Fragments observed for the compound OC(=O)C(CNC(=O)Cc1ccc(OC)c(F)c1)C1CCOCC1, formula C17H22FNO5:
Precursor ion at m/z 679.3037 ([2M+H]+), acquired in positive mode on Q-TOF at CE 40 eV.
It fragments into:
strong (>30%): 322.1455 [C17H21FNO4+]
medium (5-30%): 139.0791 [C8H10FN+] 139.0752 [C8H11O2+] 95.0497
weak (<5%): 207.0293 184.0883 95.0867 [C7H11+]
